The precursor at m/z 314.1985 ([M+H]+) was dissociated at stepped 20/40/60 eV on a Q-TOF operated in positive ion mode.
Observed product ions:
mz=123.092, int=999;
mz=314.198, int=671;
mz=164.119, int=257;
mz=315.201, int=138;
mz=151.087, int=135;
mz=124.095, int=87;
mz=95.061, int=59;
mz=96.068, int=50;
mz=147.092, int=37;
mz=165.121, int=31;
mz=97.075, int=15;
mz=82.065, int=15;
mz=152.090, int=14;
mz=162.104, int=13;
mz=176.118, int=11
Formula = C17H23N5O
Smiles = Cc1nn(C)c(C)c1CC(=O)Nc1ccc(N2CCCC2)cn1
